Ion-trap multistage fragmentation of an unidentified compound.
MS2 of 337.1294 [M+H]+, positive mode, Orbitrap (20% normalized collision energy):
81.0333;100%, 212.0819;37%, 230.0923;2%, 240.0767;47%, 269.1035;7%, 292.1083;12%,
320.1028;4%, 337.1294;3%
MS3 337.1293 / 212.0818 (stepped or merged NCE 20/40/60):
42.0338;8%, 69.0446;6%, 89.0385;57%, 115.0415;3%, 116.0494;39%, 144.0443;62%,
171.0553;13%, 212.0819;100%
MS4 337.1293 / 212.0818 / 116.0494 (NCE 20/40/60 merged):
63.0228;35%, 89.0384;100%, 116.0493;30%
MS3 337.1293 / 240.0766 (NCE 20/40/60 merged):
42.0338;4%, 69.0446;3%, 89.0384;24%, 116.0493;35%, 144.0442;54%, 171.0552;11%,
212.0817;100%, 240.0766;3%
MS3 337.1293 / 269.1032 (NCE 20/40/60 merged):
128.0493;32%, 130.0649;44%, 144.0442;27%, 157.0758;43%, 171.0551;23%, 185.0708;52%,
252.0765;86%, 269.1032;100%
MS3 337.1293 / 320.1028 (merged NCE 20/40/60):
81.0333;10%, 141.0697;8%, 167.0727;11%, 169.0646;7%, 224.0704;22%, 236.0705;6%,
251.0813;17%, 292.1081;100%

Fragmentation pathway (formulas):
C18H17N4O3+, minus C6H7NO2 gives C12H10N3O+, minus C4H4N2O gives C8H6N+
C18H17N4O3+, minus C5H7NO gives C13H10N3O2+
C18H17N4O3+, minus C4H4O gives C14H13N4O2+
C18H17N4O3+, minus H3N gives C18H14N3O3+
Q: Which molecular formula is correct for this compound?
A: C18H16N4O3
Q: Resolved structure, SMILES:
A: Cc1nnc(-c2cc3ccccc3n2CC(=O)NCc2ccco2)o1
